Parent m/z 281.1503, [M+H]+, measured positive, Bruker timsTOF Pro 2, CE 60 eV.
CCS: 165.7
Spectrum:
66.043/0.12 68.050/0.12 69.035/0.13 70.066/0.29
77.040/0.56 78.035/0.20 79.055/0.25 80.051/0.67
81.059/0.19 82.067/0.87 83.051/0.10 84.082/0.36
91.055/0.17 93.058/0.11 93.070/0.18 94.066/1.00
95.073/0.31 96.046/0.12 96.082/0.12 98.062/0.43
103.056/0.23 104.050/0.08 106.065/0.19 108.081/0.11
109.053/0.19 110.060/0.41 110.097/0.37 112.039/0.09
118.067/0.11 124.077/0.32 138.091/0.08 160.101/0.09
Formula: C14H20N2O4
Smiles: CCc1noc(CC)c1CC(=O)N1CCC(C(=O)O)C1
